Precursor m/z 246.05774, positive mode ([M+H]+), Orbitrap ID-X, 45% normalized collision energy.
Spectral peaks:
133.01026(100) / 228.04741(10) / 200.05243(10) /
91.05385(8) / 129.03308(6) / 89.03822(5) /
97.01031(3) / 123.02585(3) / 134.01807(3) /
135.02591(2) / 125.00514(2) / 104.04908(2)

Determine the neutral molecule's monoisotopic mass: 245.0510. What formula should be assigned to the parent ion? C13H12NO2S+. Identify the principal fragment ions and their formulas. 228.04741 C13H10NOS+; 200.05243 C12H10NS+. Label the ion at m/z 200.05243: C12H10NS+. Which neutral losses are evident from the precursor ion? H2O (water) to 228.04741, CH2O2 (formic acid (or H2O + CO)) to 200.05243. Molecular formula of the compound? C13H11NO2S. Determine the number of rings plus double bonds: 9. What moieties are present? carboxylic acid; benzene ring; thiazole. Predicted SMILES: O=C(O)c1sc(C2CC2)nc1-c1ccccc1.
